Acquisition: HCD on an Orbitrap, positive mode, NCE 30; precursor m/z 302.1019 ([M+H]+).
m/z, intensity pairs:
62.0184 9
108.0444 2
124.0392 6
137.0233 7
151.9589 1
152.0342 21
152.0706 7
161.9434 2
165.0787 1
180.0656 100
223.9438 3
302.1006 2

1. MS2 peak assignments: 180.0656 C9H10NO3+, 152.0342 C7H6NO3+, 137.0233 C7H5O3+
2. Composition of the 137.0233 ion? C7H5O3+
3. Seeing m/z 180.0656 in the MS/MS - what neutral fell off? C7H6O2
4. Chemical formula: C16H15NO5
5. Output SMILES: CCOC(=O)c1ccc(Oc2ccc3c(c2)OCO3)c(N)c1
